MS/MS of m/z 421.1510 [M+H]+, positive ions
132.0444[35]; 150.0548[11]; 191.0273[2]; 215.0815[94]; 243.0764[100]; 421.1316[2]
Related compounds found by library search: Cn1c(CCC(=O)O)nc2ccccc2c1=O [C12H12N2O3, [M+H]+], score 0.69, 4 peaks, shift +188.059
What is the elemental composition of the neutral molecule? C22H20N4O5
Suggested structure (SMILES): COc1ccc(OC)c(-c2noc(Cn3c(=O)n(C4CC4)c(=O)c4ccccc43)n2)c1
MS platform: Orbitrap ID-X
Collision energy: 20% (normalized)
